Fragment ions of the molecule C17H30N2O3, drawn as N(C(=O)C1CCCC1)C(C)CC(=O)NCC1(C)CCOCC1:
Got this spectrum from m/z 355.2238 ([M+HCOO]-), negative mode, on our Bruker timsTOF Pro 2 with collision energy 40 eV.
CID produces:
170.118 100%
309.218 50%
196.133 34%
112.077 25%
152.107 16%
140.108 15%
81.070 11%
213.160 8%
